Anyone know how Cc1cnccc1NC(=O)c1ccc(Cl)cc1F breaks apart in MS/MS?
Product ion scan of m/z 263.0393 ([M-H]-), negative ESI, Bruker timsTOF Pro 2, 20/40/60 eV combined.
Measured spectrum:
128.991 100 C6H3ClF-
263.040 46 C13H9ClFN2O-
108.986 45
133.041 3 C7H5N2O-
CCS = 156.7
